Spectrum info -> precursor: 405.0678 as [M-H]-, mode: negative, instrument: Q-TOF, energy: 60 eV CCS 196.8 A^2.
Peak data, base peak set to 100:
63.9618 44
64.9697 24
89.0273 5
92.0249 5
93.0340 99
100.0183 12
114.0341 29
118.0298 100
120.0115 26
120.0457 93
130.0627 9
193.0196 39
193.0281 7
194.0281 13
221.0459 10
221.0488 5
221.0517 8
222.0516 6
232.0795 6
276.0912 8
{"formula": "C19H19ClN2O4S", "rdbe": "11", "smiles": "O=C(NC1CCOc2ccccc21)c1ccc(Cl)c(S(=O)(=O)NC2CC2)c1"}
